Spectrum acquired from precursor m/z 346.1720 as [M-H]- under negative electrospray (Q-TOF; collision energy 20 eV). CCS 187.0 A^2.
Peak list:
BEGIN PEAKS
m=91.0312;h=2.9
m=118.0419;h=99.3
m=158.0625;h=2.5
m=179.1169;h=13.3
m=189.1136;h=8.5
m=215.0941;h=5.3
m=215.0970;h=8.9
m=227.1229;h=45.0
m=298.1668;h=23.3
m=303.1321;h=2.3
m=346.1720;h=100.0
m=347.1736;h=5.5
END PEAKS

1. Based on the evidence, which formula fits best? C17H25N5OS
2. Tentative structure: c1ccn2c(C(NC(=O)NC3CCC(SC)C3)C(C)C)nnc2c1
